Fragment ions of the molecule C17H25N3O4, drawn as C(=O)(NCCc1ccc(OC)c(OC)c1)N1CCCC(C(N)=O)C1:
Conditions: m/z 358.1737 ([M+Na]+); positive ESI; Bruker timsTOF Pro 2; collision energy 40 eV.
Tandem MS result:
m/z,相対強度,帰属
81.047,3,
131.086,3,
149.021,8,
149.069,11,C6H10N2NaO+
150.028,5,C4H5N3NaO2+
151.084,33,C6H12N2NaO+
160.971,3,
163.084,12,C7H12N2NaO+
164.117,5,C7H15N3Na+
206.089,3,C8H13N3NaO2+
207.101,3,
253.090,3,
299.137,10,C15H20N2NaO3+
314.145,4,C15H21N3NaO3+
342.149,6,
343.154,4,
358.172,100,C17H25N3NaO4+
CCS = 174.1
